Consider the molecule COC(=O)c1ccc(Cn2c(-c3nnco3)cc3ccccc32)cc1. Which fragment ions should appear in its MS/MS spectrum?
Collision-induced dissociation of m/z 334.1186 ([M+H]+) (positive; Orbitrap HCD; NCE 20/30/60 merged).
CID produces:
strong (>30%): 118.0411 121.0646 149.0596 302.0925 320.1030
medium (5-30%): 66.0462 90.0461 274.0978 334.1174
